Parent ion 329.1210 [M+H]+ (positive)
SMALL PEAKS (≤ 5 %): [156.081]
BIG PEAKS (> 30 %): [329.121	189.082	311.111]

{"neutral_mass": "328.1136", "formula": "C17H14F2N4O", "fragments": "311.111 C17H13F2N4+; 189.082 C11H10FN2+; 156.081 C11H10N+", "rdbe": "12", "smiles": "O=C(NCCc1ccn(-c2ccc(F)cc2)n1)c1ccc(F)cn1", "instrument": "Orbitrap ID-X", "collision_energy": "20% (normalized)"}
